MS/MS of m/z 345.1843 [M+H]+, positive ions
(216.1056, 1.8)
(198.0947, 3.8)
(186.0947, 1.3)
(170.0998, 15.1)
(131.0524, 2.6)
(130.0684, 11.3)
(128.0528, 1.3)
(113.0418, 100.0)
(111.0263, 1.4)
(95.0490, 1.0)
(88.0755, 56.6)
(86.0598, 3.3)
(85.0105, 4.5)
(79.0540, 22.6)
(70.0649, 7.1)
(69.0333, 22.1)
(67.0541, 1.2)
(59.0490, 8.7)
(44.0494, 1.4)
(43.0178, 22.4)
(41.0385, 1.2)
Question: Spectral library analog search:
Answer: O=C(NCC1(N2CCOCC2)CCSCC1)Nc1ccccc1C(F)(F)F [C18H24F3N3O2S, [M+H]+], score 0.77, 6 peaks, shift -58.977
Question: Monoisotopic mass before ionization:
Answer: 344.1770
Question: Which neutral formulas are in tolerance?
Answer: C16H28N2O4S (+0.1 ppm), C16H25F5O2 (-1.3 ppm), C14H30FO6P (+1.8 ppm); 25 CHNOPSFCl formulas within 5 ppm
Question: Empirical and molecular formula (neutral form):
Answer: C16H28N2O4S
Question: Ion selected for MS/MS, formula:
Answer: C16H29N2O4S+
Question: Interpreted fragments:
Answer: 170.0998 C9H16NS+, 130.0684 C6H12NS+, 113.0418 C6H9S+, 88.0755 C4H10NO+, 70.0649 C4H8N+, 69.0333 C4H5O+, 59.0490 C3H7O+, 43.0178 C2H3O+
Question: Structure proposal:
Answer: CC(=O)OC(C)(C)C(=O)NCC1(N2CCOCC2)CCSCC1
Question: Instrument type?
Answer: Orbitrap ID-X
Question: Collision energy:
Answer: NCE 60%
